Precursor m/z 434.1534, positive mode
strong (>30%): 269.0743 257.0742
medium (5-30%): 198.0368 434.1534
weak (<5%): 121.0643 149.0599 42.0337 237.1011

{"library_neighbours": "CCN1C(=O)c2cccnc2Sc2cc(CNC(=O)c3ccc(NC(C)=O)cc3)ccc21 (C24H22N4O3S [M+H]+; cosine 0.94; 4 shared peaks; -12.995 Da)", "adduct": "[M+H]+", "formula": "C24H23N3O3S", "precursor_ion": "C24H24N3O3S+", "smiles": "CCN1C(=O)c2cccnc2Sc2cc(CNC(=O)COc3cccc(C)c3)ccc21", "name": "N-[(6-ETHYL-5-OXO-5,6-DIHYDROPYRIDO[2,3-B][1,5]BENZOTHIAZEPIN-9-YL)METHYL]-2-(3-METHYLPHENOXY)ACETAMIDE", "instrument": "Orbitrap ID-X", "collision_energy": "NCE 30%"}
